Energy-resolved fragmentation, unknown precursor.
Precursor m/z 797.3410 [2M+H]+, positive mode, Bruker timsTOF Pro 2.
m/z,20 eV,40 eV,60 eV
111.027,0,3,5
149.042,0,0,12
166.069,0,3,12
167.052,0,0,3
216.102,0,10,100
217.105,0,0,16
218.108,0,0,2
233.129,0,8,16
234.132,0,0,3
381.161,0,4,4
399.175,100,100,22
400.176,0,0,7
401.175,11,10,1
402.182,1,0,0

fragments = 233.129 C13H17N2O2+; 216.102 C13H14NO2+; 166.069 C9H12NS+; 149.042 C9H9S+
formula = C22H26N2O3S
smiles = CC1(CNC(=O)c2ccc(CN3CCCCC3=O)cc2)OCCc2sccc21
